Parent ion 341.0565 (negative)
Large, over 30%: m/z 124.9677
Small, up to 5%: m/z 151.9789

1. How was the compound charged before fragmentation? [M-H]-
2. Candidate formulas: C15H13F3N2O2S (-3.5 ppm), C13H7F5N6 (-4.3 ppm), C23H12ClF (+7.7 ppm); 120 CHNOPSFCl formulas within 10 ppm
3. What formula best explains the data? C15H13F3N2O2S
4. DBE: 9
5. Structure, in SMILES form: O=C(NC1CCCOc2ccccc21)c1scnc1C(F)(F)F
6. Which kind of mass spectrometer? Bruker timsTOF Pro 2
7. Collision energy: 60 eV
8. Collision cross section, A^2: 171.0
